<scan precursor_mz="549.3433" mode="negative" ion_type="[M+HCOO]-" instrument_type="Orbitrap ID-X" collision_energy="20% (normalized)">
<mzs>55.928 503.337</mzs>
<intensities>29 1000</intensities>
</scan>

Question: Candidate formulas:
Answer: C30H48O6 (0.0 ppm), C23H45FN6O5 (+3.1 ppm), C23H46ClFN8O (-3.2 ppm), C28H53FO2S2 (-4.0 ppm), C28H47F3O4 (+4.9 ppm); 37 CHNOPSFCl formulas within 5 ppm
Question: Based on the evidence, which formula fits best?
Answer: C30H48O6
Question: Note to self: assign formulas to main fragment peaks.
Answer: 503.337 C30H47O6-
Question: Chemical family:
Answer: Triterpenoids
Question: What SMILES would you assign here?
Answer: CC1(CO)C(O)C(O)CC2(C)C1C(O)CC1(C)C2CC=C2C3CC(C)(C)CCC3(C(=O)O)CCC21C
Question: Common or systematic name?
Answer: Terminolic acid
Question: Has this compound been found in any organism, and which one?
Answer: Centella asiatica, Siphoneugena densiflora, Terminalia macroptera and others
